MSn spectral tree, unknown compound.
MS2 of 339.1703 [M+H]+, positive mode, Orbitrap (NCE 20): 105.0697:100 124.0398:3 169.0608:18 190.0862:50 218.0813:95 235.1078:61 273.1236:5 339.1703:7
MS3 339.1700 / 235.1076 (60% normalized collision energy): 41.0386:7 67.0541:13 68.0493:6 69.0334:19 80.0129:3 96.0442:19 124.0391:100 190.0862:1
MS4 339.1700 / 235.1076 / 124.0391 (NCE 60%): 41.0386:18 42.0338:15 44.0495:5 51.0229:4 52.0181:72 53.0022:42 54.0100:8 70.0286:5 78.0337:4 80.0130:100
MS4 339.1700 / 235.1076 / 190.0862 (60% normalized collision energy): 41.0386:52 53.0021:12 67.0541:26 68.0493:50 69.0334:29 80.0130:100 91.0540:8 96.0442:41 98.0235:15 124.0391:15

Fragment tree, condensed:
C20H23N2O3+, minus C8H8 gives C12H15N2O3+, minus C6H9NO gives C6H6NO2+
C20H23N2O3+, minus C8H8 gives C12H15N2O3+, minus CH3NO gives C11H12NO2+
Candidate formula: C20H22N2O3
Translate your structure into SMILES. CC(NC(=O)C(C)N1C(=O)C2C3C=CC(C3)C2C1=O)c1ccccc1
